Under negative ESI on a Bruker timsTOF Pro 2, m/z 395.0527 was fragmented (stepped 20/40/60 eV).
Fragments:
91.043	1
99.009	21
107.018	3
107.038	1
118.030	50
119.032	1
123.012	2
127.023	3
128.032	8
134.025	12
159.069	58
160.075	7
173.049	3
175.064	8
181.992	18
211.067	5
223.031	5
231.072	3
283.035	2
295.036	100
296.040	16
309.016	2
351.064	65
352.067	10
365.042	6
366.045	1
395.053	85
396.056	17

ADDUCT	[M-H]-
FRAGMENTS	351.064 C16H13F2N2O3S-, 159.069 C10H9NO-, 118.030 C7H4NO-
NEUTRAL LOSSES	CO2 (carbon dioxide) to 351.064
FORMULA	C17H14F2N2O5S
RDBE	11
SMILES	O=C1CC(C(=O)O)CN1c1ccc(S(=O)(=O)Nc2ccc(F)cc2F)cc1
